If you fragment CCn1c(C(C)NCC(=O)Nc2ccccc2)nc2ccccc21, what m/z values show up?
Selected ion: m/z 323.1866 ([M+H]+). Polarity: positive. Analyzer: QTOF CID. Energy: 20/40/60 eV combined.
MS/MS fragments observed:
92.0496 <10> "C6H6N+"
119.0609 <19> "C7H7N2+"
145.0766 <36> "C9H9N2+"
147.0924 <49> "C9H11N2+"
158.0842 <6> "C10H10N2+"
173.1081 <100> "C11H13N2+"
177.1031 <6> "C10H13N2O+"
323.1871 <10> "C19H23N4O+"
